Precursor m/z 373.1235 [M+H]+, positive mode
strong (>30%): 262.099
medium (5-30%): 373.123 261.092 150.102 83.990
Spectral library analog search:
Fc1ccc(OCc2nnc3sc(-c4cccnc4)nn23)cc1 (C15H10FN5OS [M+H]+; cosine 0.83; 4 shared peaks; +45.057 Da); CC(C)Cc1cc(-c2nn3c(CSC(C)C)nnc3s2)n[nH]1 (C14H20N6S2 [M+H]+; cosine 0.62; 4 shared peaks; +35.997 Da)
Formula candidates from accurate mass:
C17H17FN6OS (-1.7 ppm), C17H23ClFN2O2P (-2.0 ppm), C11H19ClF6N4O (+2.9 ppm), C15H23ClF2O6 (+3.0 ppm); 61 CHNOPSFCl formulas within 5 ppm
Determine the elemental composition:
C17H17FN6OS
Putative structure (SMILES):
CC(C)Cc1cc(-c2nn3c(COc4ccc(F)cc4)nnc3s2)n[nH]1
Identified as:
4-fluorophenyl [6-(3-isobutyl-1H-pyrazol-5-yl)[1,2,4]triazolo[3,4-b][1,3,4]thiadiazol-3-yl]methyl ether
Instrument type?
Orbitrap ID-X
Energy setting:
NCE 30%
